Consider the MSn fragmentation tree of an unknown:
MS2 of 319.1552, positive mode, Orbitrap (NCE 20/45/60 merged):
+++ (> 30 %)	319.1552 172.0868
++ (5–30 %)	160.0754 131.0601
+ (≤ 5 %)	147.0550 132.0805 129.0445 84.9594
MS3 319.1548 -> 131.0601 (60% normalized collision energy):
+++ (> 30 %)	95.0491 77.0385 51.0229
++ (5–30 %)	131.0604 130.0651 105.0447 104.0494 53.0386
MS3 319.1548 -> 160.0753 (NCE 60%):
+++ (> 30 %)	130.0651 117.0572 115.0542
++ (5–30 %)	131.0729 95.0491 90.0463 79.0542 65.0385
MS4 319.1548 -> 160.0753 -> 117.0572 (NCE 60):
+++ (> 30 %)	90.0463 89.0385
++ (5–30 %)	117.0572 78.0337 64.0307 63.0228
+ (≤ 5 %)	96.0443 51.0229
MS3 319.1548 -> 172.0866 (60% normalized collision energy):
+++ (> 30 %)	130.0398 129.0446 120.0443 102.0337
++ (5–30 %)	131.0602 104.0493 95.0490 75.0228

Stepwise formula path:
C19H19N4O+ -(C11H12N2O)-> C8H7N2+
C19H19N4O+ -(C9H9N3)-> C10H10NO+ -(C2H3O)-> C8H7N+
C19H19N4O+ -(C9H9NO)-> C10H10N3+
Q: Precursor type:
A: [M+H]+
Q: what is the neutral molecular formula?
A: C19H18N4O
Q: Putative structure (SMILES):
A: c1cc2n(c(=O)c1)CC1CC2CN(c2cnc3ccccc3n2)C1
Q: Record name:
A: 11-(quinoxalin-2-yl)-7,11-diazatricyclo[7.3.1.0^{2,7}]trideca-2,4-dien-6-one
